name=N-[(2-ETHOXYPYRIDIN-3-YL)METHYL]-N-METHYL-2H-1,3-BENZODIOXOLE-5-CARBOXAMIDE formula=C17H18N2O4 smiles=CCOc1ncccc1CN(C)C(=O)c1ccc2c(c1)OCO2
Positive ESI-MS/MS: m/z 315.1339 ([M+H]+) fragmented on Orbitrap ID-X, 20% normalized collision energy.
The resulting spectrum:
108.044;0.31(C6H6NO+) 110.060;0.02(C6H8NO+) 136.076;1.00(C8H10NO+) 149.023;0.17(C8H5O3+) 180.066;0.11(C9H10NO3+) 208.097;0.03 315.134;0.13(C17H19N2O4+)
